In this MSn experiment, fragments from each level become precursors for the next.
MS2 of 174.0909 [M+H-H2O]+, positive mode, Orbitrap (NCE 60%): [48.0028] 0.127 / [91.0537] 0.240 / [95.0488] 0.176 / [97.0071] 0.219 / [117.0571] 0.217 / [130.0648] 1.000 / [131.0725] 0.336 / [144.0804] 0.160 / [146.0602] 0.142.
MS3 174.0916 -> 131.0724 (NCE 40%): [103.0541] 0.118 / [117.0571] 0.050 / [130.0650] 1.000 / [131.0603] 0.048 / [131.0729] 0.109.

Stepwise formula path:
C11H12NO+ -(C2H3O)-> C9H9N+
{"formula": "C11H13NO2", "smiles": "CN1CC(C(=O)O)Cc2ccccc21"}
